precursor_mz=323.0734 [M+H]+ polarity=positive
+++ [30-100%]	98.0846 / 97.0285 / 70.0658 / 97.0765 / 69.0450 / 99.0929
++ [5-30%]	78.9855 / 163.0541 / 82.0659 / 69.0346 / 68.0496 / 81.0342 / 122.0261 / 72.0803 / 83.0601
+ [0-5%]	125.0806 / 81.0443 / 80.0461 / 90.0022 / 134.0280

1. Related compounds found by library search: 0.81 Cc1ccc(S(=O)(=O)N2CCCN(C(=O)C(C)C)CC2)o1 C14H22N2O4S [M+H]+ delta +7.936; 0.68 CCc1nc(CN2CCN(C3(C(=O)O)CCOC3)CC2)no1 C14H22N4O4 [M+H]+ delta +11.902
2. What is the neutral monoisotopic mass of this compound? 322.0657
3. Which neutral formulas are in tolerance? C11H18N2O5S2 (+1.3 ppm), C9H17F3N2O3S2 (+8.9 ppm), C22H10O3 (+9.7 ppm); 90 CHNOPSFCl formulas within 10 ppm
4. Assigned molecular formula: C11H18N2O5S2
5. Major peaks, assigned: 99.0929 C5H11N2+; 98.0846 C5H10N2+; 97.0765 C5H9N2+; 78.9855 CH3O2S+; 70.0658 C4H8N+
6. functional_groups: sulfonamide; furan
7. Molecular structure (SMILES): Cc1ccc(S(=O)(=O)N2CCCN(S(C)(=O)=O)CC2)o1
8. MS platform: Bruker timsTOF Pro 2
9. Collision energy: 60 eV
10. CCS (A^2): 161.1
